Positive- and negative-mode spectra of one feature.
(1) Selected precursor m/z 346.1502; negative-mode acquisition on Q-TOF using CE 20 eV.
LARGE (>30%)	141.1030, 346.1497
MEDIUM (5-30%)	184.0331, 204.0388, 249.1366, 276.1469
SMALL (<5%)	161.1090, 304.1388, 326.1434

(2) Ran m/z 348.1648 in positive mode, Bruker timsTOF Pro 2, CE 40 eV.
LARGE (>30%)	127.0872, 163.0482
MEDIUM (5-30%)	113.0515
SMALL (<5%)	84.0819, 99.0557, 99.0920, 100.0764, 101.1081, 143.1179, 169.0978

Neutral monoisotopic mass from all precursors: 347.1575 from 346.1502 as [M-H]-; 347.1575 from 348.1648 as [M+H]+.
FORMULA: C14H20F3N5O2
FRAGMENTS: from the [M+H]+ precursor, 163.0482 C6H6F3N2+, 127.0872 C6H11N2O+, 101.1081 C5H13N2+, 100.0764 C5H10NO+, 84.0819 C5H10N+
SMILES: FC(F)(F)C(NC(=O)N1CCCN(C(C)=O)CC1)c1cnn(C)c1
